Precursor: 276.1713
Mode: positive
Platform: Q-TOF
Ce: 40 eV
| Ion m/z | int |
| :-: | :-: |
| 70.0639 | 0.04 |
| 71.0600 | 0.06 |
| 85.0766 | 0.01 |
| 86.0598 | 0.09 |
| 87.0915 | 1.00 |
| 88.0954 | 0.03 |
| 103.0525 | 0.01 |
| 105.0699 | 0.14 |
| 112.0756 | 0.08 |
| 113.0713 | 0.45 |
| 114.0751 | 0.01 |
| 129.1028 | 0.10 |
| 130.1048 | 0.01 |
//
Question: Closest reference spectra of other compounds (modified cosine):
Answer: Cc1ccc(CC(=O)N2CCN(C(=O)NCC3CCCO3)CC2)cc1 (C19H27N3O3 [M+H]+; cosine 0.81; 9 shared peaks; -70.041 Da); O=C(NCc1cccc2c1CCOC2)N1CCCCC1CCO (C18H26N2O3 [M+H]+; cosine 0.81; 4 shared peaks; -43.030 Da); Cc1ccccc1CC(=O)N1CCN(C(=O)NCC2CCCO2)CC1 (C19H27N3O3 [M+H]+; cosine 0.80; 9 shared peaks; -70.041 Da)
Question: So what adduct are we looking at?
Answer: [M+H]+
Question: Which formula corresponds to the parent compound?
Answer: C15H21N3O2
Question: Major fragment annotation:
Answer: 129.1028 C6H13N2O+, 113.0713 C5H9N2O+, 105.0699 C8H9+, 87.0915 C4H11N2+, 86.0598 C4H8NO+
Question: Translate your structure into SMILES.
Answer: C(Cc1ccccc1)NC(=O)N1CCN(C(C)=O)CC1
